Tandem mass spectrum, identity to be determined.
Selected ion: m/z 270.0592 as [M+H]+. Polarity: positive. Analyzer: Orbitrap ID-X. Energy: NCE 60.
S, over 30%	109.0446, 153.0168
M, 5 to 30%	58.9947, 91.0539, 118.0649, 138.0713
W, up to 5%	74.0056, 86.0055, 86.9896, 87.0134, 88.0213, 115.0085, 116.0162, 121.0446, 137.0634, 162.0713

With [M+H]+ as the ion type, we get M = 270.0592 - 1.0073 = 269.0519.
Filtering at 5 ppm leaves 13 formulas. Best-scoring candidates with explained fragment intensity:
C10H14F3NS2 -0.2 ppm, 69%
C12H12FNO3S -1.0 ppm, 100%
C7H13ClFN5OS +2.2 ppm, 75%
C12H10ClF2N3 -4.5 ppm, 64%
C12H12FNO3S accounts for m/z 153.0168 as C8H6FS+, something the runner-up C7H13ClFN5OS cannot do.
Fragment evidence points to C12H12FNO3S; deviation -1.0 ppm, 7 rings plus double bonds.
Top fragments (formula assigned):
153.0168 C8H6FS+, loss of C4H7NO3
138.0713 C8H9FN+, loss of C4H4O3S
121.0446 C8H6F+, loss of C4H7NO3S
118.0649 C8H8N+, loss of C4H5FO3S
109.0446 C7H6F+, loss of C5H7NO3S; fluorobenzyl
91.0539 C7H7+, loss of C5H6FNO3S; benzyl/tropylium
86.9896 C3H3OS+, loss of C9H10FNO2
86.0055 C3H4NS+, loss of C9H9FO3
58.9947 C2H3S+, loss of C10H10FNO3
This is 6-(4-fluorobenzyl)-5-oxothiomorpholine-3-carboxylic acid (C12H12FNO3S): O=C(O)C1CSC(Cc2ccc(F)cc2)C(=O)N1
